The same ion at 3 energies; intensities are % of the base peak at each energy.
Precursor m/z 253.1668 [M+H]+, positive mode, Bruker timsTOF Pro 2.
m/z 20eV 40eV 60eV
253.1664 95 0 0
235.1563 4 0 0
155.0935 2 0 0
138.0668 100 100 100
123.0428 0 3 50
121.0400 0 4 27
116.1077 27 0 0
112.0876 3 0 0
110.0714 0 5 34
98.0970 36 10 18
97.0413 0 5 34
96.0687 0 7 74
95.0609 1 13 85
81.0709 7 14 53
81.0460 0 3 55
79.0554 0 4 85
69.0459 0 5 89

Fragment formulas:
138.0668 C6H8N3O+; 123.0428 C7H7O2+; 121.0400 C6H5N2O+; 116.1077 C6H14NO+; 110.0714 C5H8N3+; 98.0970 C6H12N+; 97.0413 C4H5N2O+; 96.0687 C5H8N2+
Provide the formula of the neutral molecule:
C12H20N4O2
Molecular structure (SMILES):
Cc1nn(C)cc1NC(=O)NC1CCCCC1O
